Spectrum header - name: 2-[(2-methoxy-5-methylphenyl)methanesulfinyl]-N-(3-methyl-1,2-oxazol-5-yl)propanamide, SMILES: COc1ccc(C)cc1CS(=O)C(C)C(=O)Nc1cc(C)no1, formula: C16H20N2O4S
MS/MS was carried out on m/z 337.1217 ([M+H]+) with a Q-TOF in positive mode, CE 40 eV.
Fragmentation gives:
{105.070, 1000} = C8H9+, {135.081, 728} = C9H11O+, {107.086, 92} = C8H11+, {79.055, 89} = C6H7+, {103.055, 75} = C8H7+, {77.039, 51} = C6H5+, {91.055, 26} = C7H7+
